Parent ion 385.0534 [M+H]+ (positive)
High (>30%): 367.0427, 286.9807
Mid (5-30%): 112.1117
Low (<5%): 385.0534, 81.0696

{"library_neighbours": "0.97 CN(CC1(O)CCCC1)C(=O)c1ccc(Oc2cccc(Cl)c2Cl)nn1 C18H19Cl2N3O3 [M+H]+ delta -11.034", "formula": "C17H18Cl2N2O2S", "fragments": "367.0427 C17H17Cl2N2OS+; 286.9807 C11H9Cl2N2OS+; 112.1117 C7H14N+", "rdbe": "9", "smiles": "CN(CC1(O)CCCC1)C(=O)c1csc(-c2ccc(Cl)cc2Cl)n1", "instrument": "Orbitrap ID-X", "collision_energy": "NCE 15"}
